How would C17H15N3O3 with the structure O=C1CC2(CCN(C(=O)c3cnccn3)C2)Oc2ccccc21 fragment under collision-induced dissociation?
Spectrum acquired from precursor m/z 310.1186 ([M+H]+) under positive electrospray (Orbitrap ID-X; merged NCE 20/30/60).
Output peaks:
97.039:196 121.028:146[C7H5O2+] 125.034:35 131.085:51[C10H11+] 141.069:54[C11H9+] 144.056:38 159.080:78[C11H11O+] 187.075:999[C12H11O2+] 190.097:57[C10H12N3O+] 282.088:34[C15H12N3O3+] 292.108:65[C17H14N3O2+] 310.119:370[C17H16N3O3+]
